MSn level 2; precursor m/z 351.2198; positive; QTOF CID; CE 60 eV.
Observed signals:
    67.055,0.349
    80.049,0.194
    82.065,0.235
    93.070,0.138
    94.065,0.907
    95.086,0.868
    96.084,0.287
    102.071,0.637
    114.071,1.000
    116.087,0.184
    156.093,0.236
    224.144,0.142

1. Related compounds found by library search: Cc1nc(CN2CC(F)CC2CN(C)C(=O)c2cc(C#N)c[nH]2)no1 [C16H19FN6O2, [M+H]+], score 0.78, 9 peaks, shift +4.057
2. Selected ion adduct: [M+H]+
3. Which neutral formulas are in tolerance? C17H34O5S (-0.5 ppm), C18H27FN4O2 (+2.1 ppm), C13H28ClFN8 (+4.5 ppm), C15H28F6N2 (-9.0 ppm), C23H27FN2 (-9.4 ppm); 30 CHNOPSFCl formulas within 10 ppm
4. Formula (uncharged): C18H27FN4O2
5. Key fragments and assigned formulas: 114.071 C6H9FN+; 95.086 C7H11+; 94.065 C6H8N+
6. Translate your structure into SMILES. Cc1nc(CN2CC(F)CC2CN(C)C(=O)CC2=CCCCC2)no1
